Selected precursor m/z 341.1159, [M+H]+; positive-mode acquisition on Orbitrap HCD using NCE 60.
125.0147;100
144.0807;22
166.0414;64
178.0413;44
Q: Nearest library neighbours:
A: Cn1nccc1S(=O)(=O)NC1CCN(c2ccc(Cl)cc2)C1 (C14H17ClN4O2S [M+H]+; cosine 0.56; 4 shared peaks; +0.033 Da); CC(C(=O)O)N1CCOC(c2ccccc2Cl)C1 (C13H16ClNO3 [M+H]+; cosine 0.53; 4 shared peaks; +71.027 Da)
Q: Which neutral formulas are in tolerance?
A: C18H17ClN4O (-1.4 ppm), C11H16F4N6S (-2.1 ppm), C14H26FO2PS2 (-2.8 ppm), C16H21O6P (+3.1 ppm), C21H18F2S (-3.2 ppm); 39 CHNOPSFCl formulas within 5 ppm
Q: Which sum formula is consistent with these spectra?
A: C18H17ClN4O
Q: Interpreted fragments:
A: 125.0147 C7H6Cl+
Q: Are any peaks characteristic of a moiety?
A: 125.0147 = chlorobenzyl
Q: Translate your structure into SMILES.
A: Cc1cccc(NC(=O)c2nnn(-c3cc(C)ccc3Cl)c2C)c1
